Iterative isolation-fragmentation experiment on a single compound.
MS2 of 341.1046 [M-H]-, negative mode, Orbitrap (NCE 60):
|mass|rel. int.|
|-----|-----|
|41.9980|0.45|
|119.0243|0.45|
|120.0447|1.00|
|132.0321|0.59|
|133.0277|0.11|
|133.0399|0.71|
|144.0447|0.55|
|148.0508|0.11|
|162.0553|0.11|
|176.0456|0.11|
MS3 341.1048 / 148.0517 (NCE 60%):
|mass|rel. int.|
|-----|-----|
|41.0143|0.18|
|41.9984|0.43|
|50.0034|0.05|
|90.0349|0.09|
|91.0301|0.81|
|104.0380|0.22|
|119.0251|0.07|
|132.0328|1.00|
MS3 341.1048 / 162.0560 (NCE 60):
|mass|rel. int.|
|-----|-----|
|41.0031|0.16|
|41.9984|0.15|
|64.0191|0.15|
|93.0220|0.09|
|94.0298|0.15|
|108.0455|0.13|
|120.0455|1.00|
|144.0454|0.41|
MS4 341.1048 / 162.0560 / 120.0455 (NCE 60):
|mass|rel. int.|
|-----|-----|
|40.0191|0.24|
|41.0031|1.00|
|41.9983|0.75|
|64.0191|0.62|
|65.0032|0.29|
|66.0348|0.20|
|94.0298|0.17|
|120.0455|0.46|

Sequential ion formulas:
C17H14FN4O3-, minus C10H8FNO2 gives C7H6N3O-
Question: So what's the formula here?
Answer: C17H15FN4O3
Question: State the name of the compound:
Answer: N-(2-FLUORO-5-METHYLPHENYL)-2-[5-(5-METHYL-1,3,4-OXADIAZOL-2-YL)-2-OXO-1,2-DIHYDROPYRIDIN-1-YL]ACETAMIDE
Question: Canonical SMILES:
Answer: n1(CC(=O)Nc2cc(C)ccc2F)cc(-c2nnc(C)o2)ccc1=O
